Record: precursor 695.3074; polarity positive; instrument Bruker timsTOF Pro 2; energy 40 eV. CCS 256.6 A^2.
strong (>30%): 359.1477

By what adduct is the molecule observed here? [2M+Na]+
What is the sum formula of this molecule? C19H20N4O2
